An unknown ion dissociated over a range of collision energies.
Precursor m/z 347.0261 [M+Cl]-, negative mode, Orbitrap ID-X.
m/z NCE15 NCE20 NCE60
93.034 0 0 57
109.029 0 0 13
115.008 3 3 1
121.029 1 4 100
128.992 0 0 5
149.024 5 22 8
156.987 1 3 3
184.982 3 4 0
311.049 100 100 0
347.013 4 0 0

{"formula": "C16H12N2O3S", "smiles": "O=C(Nc1ccc2ncsc2c1)C1COc2ccccc2O1"}
